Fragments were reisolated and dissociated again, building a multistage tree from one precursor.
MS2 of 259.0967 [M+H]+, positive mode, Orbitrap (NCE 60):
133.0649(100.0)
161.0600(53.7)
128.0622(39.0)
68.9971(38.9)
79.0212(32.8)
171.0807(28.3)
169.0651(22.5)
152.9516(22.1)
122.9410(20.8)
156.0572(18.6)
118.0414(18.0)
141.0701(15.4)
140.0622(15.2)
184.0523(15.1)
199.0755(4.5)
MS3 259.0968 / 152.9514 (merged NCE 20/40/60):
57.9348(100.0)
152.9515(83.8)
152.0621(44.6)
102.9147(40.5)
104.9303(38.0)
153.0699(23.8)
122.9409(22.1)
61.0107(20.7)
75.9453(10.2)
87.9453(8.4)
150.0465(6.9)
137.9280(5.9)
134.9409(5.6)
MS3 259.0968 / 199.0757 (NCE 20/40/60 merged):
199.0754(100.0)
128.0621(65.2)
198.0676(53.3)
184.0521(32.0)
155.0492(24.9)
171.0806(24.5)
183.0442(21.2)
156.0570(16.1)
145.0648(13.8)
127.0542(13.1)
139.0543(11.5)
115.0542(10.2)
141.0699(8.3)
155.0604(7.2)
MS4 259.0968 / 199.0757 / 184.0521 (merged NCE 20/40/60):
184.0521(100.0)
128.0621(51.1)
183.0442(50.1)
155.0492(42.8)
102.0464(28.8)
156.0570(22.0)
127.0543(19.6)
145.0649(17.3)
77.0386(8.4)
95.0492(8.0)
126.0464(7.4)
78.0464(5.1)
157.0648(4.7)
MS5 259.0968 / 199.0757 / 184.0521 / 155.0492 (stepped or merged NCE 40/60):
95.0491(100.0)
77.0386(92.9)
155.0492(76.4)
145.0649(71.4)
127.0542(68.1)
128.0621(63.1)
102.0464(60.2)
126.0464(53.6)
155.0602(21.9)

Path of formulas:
C15H15O4+, minus C2H4O2 gives C13H11O2+, minus CH3 gives C12H8O2+, minus CHO gives C11H7O+
FORMULA: C15H14O4
CLASS: Kavalactones
NP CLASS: Shikimates and Phenylpropanoids; Styrylpyrones; Kavalactones and derivatives
NAME: Yangonin
SMILES: COc1ccc(C=Cc2cc(OC)cc(=O)o2)cc1
MAIN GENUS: Piper
